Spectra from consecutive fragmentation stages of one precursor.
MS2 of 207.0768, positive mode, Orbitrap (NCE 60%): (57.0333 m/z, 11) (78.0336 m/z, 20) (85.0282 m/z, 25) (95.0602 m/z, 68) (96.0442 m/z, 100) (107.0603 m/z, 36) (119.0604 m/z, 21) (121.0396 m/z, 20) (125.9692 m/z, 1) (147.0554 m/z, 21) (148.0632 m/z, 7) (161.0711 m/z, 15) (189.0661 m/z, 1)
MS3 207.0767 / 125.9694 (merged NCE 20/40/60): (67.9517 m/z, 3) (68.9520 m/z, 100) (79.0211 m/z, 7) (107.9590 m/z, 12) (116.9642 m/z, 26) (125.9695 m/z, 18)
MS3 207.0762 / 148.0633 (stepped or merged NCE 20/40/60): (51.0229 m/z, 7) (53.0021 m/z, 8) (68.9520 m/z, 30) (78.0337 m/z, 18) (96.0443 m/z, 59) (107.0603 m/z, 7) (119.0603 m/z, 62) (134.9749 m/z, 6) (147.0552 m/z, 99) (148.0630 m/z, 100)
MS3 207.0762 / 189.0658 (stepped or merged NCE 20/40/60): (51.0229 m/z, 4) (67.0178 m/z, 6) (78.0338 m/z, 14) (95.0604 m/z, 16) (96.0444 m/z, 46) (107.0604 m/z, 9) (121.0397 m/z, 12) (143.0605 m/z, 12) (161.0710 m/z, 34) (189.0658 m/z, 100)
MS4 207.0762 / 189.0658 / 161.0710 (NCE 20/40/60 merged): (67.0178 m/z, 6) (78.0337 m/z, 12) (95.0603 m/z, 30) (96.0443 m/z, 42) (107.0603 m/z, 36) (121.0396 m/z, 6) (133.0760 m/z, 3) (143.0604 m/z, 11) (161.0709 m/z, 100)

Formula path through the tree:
C10H11N2O3+, minus C2H3O2 gives C8H8N2O+
C10H11N2O3+, minus H2O gives C10H9N2O2+, minus CO gives C9H9N2O+
Q: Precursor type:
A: [M+H]+
Q: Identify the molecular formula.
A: C10H10N2O3
Q: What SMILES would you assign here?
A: CC1(C(=O)O)CC(=O)N=C2C=CC=CN21
